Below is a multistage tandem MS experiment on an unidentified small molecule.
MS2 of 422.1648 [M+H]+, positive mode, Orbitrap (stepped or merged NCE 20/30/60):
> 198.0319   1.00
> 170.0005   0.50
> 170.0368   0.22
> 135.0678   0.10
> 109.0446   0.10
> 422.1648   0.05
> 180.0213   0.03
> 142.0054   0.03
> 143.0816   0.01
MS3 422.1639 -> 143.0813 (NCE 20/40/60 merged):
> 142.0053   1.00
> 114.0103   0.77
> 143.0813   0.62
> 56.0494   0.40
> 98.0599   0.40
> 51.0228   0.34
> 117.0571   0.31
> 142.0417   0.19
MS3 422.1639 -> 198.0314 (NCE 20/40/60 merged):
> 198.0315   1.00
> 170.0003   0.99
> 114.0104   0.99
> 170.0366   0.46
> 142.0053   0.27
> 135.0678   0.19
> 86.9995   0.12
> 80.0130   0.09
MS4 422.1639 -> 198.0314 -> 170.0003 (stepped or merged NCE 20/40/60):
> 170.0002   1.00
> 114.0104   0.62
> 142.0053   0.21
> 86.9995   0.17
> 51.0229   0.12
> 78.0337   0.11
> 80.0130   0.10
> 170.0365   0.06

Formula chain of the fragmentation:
C21H26ClFN3O3+ -(C15H15ClFNO)-> C6H11N2O2+
C21H26ClFN3O3+ -(C12H17FN2O)-> C9H9ClNO2+ -(C2H4)-> C7H5ClNO2+
formula: C21H25ClFN3O3
class: Benzenoids > Phenol ethers > Aminophenyl ethers
smiles: CCOc1cc(N)c(Cl)cc1C(=O)NCC1CN(Cc2ccc(F)cc2)CCO1
name: Mosapride
